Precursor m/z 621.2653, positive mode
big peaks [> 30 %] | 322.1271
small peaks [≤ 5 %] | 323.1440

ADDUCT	[2M+Na]+
FORMULA	C15H17N5O2
INSTRUMENT	Bruker timsTOF Pro 2
COLLISION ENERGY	40 eV
CCS	230.9
